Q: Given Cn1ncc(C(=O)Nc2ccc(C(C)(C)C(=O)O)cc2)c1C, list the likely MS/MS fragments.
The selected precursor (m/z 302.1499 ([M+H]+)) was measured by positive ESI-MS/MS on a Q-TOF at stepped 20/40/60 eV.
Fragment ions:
97.0766: 6% <C5H9N2+>, 123.0559: 100% <C6H7N2O+>, 216.1134: 2% <C12H14N3O+>, 256.1449: 17% <C15H18N3O+>, 302.1506: 45% <C16H20N3O3+>
Ion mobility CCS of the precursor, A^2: 179.0
